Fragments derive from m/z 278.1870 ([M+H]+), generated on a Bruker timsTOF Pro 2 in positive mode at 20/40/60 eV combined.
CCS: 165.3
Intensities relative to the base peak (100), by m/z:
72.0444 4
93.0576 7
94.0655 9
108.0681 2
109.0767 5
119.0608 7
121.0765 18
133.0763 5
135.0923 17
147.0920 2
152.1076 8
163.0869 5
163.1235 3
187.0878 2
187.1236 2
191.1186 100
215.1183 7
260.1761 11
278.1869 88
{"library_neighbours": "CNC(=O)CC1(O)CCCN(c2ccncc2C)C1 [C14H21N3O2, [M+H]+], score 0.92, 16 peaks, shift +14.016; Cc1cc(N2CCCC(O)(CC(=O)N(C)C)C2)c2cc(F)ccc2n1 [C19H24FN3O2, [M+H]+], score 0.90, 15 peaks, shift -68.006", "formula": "C15H23N3O2", "precursor_ion": "C15H24N3O2+", "neutral_losses": "H2O (water) to 260.1761", "rdbe": "6", "smiles": "Cc1cnccc1N1CCCC(O)(CC(=O)N(C)C)C1"}
